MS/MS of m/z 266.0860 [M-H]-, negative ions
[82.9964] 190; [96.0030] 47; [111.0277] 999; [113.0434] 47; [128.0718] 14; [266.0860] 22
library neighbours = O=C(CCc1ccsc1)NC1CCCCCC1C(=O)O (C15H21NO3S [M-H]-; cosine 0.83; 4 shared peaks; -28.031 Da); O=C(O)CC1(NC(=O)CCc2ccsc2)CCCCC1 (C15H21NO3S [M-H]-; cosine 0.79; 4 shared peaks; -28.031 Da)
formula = C13H17NO3S
fragments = 113.0434 C6H9S-; 111.0277 C6H7S-; 96.0030 C5H4S-; 82.9964 C4H3S-
smiles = C1CN(C(=O)c2sccc2CC)CCC1C(=O)O
instrument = Bruker timsTOF Pro 2
collision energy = 40 eV
ccs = 167.9
